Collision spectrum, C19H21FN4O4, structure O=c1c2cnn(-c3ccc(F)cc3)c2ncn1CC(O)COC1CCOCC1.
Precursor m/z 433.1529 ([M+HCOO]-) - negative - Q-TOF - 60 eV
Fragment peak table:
65.015=2; 135.036=3; 159.037=67; 186.047=8; 229.053=100 <C11H6FN4O->; 243.065=6
CCS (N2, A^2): 207.2
